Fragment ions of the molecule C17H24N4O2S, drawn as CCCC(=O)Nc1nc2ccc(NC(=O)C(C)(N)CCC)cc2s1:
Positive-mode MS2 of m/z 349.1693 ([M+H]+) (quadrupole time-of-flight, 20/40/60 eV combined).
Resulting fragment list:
S (above 30% of base peak): 166.044,192.024,234.107,262.102,279.128,349.170 | M (5-30%): 86.098,150.026,164.028,165.036,167.034,236.086 | W (below 5%): 133.064,204.060,304.148,332.144
